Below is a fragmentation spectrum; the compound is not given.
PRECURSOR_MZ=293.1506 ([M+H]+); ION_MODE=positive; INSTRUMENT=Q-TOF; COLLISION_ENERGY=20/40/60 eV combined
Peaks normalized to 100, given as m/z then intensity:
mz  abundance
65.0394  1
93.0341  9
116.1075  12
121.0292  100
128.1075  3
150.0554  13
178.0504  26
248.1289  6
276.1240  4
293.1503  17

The [M+H]+ assignment implies a neutral mass of 293.1506 - 1.0073 = 292.1433 Da.
We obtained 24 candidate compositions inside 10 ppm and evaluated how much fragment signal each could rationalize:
C8H20N8O2S +1.1 ppm, 77%
C15H20N2O4 +3.5 ppm, 99%
C10H21ClN6O2 +6.4 ppm, 87%
C15H20N2O4 accounts for the largest share of fragment intensity and is selected (+3.5 ppm, RDBE 7).
How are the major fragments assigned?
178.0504 C9H8NO3+, loss of C6H13NO
150.0554 C8H8NO2+, loss of C7H13NO2
121.0292 C7H5O2+, loss of C8H16N2O2
116.1075 C6H14NO+, loss of C9H7NO3
93.0341 C6H5O+, loss of C9H16N2O3
The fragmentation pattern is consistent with CC1COCCN(C(=O)c2ccccc2OCC(N)=O)C1, formula C15H20N2O4.
